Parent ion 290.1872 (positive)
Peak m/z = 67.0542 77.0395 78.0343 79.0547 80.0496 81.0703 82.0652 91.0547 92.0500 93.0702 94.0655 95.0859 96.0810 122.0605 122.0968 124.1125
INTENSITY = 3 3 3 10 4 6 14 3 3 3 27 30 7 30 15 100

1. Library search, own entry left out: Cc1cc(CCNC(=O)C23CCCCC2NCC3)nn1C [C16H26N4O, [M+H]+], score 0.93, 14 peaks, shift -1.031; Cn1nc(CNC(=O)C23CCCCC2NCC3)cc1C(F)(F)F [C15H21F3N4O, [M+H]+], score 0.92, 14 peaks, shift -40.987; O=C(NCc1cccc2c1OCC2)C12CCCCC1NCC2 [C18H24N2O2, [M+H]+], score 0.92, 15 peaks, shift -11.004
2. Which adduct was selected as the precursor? [M+H]+
3. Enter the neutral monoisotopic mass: 289.1790
4. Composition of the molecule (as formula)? C16H23N3O2
5. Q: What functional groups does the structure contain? amide, secondary amine, pyridine, pyrrolidine
6. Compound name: rac-(3aR,7aS)-N-[(5-methyl-2-oxo-1,2-dihydropyridin-3-yl)methyl]-octahydro-1H-indole-3a-carboxamide
7. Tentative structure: C1CCC2(C(=O)NCc3cc(C)c[nH]c3=O)CCNC2C1
8. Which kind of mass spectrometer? Bruker timsTOF Pro 2
9. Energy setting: 60 eV
10. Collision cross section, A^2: 171.6
